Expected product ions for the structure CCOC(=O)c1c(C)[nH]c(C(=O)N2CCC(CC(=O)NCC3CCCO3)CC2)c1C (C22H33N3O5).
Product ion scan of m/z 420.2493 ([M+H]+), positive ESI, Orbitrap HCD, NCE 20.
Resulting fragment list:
253.1543/3; 227.1756/100; 209.1649/3; 126.0910/7
